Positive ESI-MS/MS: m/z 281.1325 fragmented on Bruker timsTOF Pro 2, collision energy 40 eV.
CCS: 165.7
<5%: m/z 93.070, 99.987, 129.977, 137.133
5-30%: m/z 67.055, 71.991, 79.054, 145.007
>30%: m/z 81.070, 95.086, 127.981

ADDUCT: [M+H]+
FORMULA: C14H20N2O2S
PRECURSOR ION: C14H21N2O2S+
FRAGMENTS: 145.007 C4H5N2O2S+, 127.981 C4H2NO2S+, 95.086 C7H11+, 81.070 C6H9+, 79.054 C6H7+, 71.991 C2H2NS+, 67.055 C5H7+
SMILES: O=C(NC1CCCCC12CCCC2)c1csc(=O)[nH]1
